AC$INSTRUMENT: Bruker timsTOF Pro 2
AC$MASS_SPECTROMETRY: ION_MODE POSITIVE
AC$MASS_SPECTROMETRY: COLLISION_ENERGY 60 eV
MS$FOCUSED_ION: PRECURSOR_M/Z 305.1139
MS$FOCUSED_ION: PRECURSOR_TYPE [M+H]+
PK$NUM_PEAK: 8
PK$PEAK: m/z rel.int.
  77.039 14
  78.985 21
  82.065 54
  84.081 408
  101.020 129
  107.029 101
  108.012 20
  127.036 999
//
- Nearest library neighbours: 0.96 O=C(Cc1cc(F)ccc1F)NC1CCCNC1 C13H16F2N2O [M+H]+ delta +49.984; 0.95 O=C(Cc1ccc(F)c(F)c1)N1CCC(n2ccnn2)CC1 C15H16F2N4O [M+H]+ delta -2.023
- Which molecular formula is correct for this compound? C13H18F2N2O2S
- Which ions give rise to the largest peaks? 127.036 C7H5F2+; 107.029 C7H4F+; 84.081 C5H10N+; 82.065 C5H8N+
- Can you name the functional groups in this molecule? secondary amine, sulfonamide, benzene ring, piperidine, aryl fluoride
- Connectivity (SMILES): CS(=O)(=O)N1CCC(NCc2cc(F)ccc2F)CC1
